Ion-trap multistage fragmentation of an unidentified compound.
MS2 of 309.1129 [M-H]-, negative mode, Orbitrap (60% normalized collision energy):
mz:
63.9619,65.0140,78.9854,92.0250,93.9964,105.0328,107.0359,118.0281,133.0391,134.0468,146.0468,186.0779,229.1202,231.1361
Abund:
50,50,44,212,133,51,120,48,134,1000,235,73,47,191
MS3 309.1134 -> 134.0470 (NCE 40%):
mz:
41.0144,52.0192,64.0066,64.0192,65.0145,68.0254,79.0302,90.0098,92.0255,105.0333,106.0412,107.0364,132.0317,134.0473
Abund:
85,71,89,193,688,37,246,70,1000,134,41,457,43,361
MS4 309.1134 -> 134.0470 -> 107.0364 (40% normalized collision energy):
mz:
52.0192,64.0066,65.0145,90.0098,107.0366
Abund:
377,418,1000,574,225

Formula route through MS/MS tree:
C12H17N6O2S- -(C7H13NO2S)-> C5H4N5- -(CHN)-> C4H3N4-
Formula: C12H18N6O2S
Smiles: CS(=O)(=O)N1CCC(CNc2ncnc3[nH]ncc23)CC1
